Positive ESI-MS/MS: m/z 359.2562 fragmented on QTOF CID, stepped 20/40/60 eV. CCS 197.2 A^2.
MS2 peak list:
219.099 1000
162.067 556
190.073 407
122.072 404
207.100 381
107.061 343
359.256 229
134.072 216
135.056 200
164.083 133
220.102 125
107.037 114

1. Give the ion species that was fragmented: [M+H]+
2. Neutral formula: C19H30N6O
3. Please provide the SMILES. Cc1c(C(=O)N2CCC(CC(C)(C)C)C2(C)C)nnn1-c1cnn(C)c1
